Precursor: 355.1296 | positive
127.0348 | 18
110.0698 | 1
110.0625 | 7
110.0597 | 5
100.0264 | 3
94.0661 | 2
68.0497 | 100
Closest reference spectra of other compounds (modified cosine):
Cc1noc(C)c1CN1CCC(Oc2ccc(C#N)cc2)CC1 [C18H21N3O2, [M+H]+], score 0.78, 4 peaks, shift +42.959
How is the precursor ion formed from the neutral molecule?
[M+H]+
Which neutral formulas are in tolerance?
C22H17F3O (-2.3 ppm), C17H20F2N2O2S (+2.7 ppm), C14H18F4N2O4 (+5.8 ppm); 90 CHNOPSFCl formulas within 10 ppm
Provide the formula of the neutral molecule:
C17H20F2N2O2S
SMILES:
C(=O)(CSCc1c(C)noc1C)NCC(C)c1ccc(F)c(F)c1
Instrument:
Bruker timsTOF Pro 2
Which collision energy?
60 eV
Collision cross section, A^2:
169.5
